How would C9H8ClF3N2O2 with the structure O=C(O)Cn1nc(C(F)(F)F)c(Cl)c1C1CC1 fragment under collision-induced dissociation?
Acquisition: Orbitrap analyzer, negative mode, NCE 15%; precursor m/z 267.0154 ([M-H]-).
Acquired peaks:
- medium, 5 to 30%: 159.0421
- strong, over 30%: 223.0248 [C8H7ClF3N2-] 187.0482 [C8H6F3N2-] 267.0147 [C9H7ClF3N2O2-]
